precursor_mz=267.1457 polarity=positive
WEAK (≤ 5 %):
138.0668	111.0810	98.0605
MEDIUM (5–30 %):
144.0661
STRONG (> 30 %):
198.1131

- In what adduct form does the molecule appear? [M+H]+
- State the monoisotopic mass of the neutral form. 266.1379
- Which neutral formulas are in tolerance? C12H18N4O3 (+2.0 ppm), C9H19FN4O4 (-2.3 ppm), C10H23N2O4P (-4.2 ppm), C11H23ClN2O3 (-4.9 ppm), C12H21ClF2N2 (+8.6 ppm); 11 CHNOPSFCl formulas within 10 ppm
- Formula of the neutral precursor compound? C12H18N4O3
- Annotation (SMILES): O=C(O)CN(C(=O)CCCn1cncn1)C1CCC1
- Which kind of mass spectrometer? Bruker timsTOF Pro 2
- Collision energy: 20 eV
- Collision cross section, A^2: 155.5
